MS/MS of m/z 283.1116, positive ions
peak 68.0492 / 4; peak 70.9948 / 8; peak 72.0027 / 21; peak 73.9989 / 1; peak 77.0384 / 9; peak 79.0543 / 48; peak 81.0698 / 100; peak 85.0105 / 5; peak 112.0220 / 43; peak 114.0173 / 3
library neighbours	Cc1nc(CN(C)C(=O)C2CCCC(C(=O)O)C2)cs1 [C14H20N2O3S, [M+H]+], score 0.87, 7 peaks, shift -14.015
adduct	[M+H]+
formula	C13H18N2O3S
smiles	n1c(C)csc1CNC(=O)C1CCCC(C(=O)O)C1
name	3-{[(4-methyl-1,3-thiazol-2-yl)methyl]carbamoyl}cyclohexane-1-carboxylic acid
instrument	Bruker timsTOF Pro 2
collision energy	60 eV
ccs	160.0
